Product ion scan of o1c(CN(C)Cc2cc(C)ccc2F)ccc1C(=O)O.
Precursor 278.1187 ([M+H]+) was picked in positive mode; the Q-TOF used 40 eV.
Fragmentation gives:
(69.0333 7) = C4H5O+
(77.0386 7) = C6H5+
(79.0178 42) = C5H3O+
(81.0334 6) = C5H5O+
(97.0288 35) = C5H5O2+
(103.0548 13)
(123.0608 100) = C8H8F+
(125.0238 90) = C6H5O3+
CCS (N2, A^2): 162.8
